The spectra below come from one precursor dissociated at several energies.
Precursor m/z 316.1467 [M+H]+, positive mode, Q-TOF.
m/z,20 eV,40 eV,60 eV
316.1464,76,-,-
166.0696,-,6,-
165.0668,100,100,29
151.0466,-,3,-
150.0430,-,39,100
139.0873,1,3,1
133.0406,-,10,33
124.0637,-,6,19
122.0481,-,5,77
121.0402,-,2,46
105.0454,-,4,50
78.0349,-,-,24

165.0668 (C8H9N2O2+) is most intense at low collision energy but is overtaken by 150.0430 (C7H6N2O2+) at high collision energy.
{"formula": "C17H18FN3O2", "smiles": "COc1ccc(NC(=O)NC2CC2c2cccc(F)c2)c(C)n1", "name": "3-[(1R,2S)-2-(3-fluorophenyl)cyclopropyl]-1-(6-methoxy-2-methylpyridin-3-yl)urea"}
